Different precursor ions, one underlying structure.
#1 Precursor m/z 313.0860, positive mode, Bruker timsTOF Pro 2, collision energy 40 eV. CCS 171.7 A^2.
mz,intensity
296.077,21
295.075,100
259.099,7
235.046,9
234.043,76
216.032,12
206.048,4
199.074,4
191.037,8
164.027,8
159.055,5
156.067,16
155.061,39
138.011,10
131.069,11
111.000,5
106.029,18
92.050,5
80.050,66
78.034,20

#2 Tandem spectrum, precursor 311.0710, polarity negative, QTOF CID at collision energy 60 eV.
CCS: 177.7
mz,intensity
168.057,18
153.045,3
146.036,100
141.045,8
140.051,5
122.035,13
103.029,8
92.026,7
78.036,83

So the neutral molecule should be 312.0787 from 313.0860 as [M+H]+; 312.0783 from 311.0710 as [M-H]-.
formula: C16H13ClN4O
fragments: from the [M-H]- precursor, 168.057 C10H6N3-, 141.045 C9H5N2-, 122.035 C5H4N3O-, 103.029 C6H3N2-, 78.036 C5H4N-
smiles: Cc1cn(-c2ccccc2Cl)nc1NC(=O)c1cccnc1
